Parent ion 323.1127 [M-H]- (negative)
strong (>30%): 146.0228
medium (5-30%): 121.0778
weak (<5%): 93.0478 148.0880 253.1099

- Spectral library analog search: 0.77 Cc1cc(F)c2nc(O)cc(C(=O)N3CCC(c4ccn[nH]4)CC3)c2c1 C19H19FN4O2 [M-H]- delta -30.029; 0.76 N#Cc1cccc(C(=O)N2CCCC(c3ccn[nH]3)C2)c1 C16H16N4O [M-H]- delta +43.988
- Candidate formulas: C15H15F3N4O (+0.6 ppm), C13H20F3N2O2P (-4.5 ppm), C10H18F2N6O2S (+6.1 ppm), C13H23ClFN2O2P (+9.3 ppm); 58 CHNOPSFCl formulas within 10 ppm
- Molecular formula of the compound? C15H15F3N4O
- Proposed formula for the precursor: C15H14F3N4O-
- Peak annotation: 146.0228 C6H3F3N-
- Anyone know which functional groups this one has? amide; pyridine; piperidine; imidazole; trifluoromethyl
- Output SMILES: O=C(c1cccnc1C(F)(F)F)N1CCC(c2ncc[nH]2)CC1
- Instrument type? Bruker timsTOF Pro 2
- CE: 40 eV
- CCS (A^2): 169.5
